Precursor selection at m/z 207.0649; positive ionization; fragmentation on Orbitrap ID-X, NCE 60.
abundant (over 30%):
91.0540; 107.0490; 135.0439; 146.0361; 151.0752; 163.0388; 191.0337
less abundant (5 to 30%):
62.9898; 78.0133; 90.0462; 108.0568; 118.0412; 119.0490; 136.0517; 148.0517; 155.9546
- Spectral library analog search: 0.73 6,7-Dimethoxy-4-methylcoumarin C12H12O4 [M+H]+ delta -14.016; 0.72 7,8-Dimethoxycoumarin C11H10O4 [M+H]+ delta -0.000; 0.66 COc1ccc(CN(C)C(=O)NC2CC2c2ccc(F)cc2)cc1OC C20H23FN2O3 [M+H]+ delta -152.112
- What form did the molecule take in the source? [M+H]+
- Formula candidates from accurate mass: C9H12F2OS (-0.3 ppm), C11H10O4 (-1.4 ppm), C6H11ClN4O2 (+2.8 ppm), C5H11N4O3P (+3.6 ppm), C6H10F4O3 (+4.9 ppm)
- Give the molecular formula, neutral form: C11H10O4
- Compound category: Phenylpropanoids and polyketides > Coumarins and derivatives
- NP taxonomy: Shikimates and Phenylpropanoids; Coumarins; Simple coumarins
- SMILES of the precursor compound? COc1cc2ccc(=O)oc2cc1OC
- Compound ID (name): Scoparone
- What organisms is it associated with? Artemisia capillaris, Artemisia scoparia, Zanthoxylum nitidum, Citrus reticulata and 72 more
